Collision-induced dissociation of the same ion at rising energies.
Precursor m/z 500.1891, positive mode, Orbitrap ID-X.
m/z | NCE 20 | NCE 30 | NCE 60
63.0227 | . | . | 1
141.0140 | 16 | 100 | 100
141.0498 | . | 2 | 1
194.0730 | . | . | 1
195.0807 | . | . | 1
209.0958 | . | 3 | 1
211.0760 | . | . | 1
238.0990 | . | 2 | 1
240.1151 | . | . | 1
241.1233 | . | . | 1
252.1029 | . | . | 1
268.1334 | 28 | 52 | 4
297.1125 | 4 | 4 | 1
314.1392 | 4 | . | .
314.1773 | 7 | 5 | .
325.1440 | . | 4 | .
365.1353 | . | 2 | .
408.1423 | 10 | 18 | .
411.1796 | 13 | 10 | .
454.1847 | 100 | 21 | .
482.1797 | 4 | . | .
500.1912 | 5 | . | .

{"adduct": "[M+H]+", "fragments": "454.1847 C26H26F2NO4+, 408.1423 C24H20F2NO3+, 268.1334 C17H18NO2+", "formula": "C27H27F2NO6", "class": "Carboxylic acids and derivatives / Amino acids, peptides, and analogues", "smiles": "CCOCc1cc(OC)c(-c2ccc(CC(NC(=O)c3c(F)cccc3F)C(=O)O)cc2)c(OC)c1", "name": "Firategrast"}
